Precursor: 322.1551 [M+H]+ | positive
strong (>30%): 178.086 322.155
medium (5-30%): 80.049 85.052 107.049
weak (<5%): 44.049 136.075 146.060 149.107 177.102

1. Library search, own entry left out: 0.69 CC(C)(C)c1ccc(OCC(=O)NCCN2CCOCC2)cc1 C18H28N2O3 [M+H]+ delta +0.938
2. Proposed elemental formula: C19H19N3O2
3. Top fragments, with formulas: 178.086 C10H12NO2+; 107.049 C7H7O+; 85.052 C4H7NO+
4. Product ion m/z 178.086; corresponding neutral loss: C9H8N2
5. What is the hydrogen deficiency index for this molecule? 12
6. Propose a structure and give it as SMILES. C(CNC(=O)COc1ccccc1)n1cc(-c2ccccc2)cn1
7. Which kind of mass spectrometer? Orbitrap ID-X
8. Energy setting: NCE 20/30/60 merged
